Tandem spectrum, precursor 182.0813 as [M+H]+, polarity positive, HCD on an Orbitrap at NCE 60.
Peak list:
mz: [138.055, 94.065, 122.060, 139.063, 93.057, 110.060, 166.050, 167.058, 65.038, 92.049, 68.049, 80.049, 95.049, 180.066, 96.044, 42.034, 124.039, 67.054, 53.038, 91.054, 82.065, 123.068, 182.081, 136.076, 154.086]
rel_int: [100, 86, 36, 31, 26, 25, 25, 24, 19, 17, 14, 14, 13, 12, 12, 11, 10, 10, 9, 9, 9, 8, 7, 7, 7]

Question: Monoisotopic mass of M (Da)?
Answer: 181.0739
Question: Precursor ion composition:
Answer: C9H12NO3+
Question: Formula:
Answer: C9H11NO3
Question: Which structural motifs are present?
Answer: carboxylic acid; pyridine
Question: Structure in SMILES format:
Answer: CCc1cc(C(=O)O)cn(C)c1=O
Question: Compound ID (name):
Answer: 5-ethyl-1-methyl-6-oxo-1,6-dihydropyridine-3-carboxylic acid
